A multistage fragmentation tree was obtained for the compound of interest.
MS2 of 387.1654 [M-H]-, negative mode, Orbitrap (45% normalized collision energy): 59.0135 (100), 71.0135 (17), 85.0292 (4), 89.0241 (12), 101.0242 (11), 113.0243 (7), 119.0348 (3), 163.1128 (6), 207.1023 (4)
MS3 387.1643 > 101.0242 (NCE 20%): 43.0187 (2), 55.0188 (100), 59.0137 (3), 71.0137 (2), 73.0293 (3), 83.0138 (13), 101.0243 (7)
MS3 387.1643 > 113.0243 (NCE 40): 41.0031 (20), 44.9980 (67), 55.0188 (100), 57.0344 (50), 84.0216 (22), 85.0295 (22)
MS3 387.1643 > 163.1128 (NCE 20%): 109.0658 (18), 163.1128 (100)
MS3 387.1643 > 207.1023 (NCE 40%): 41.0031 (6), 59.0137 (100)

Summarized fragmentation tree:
C18H27O9- -(C14H22O6)-> C4H5O3-
C18H27O9- -(C13H22O6)-> C5H5O3-
C18H27O9- -(C7H12O8)-> C11H15O-
C18H27O9- -(C6H12O6)-> C12H15O3-
{"formula": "C18H28O9", "np_class": "Fatty acids / Fatty acyl glycosides", "smiles": "O=C(O)CC1CCC(=O)C1CC=CCCOC1OC(CO)C(O)C(O)C1O", "reported_from": "Solanum tuberosum, Origanum vulgare, Origanum dictamnus, among others"}
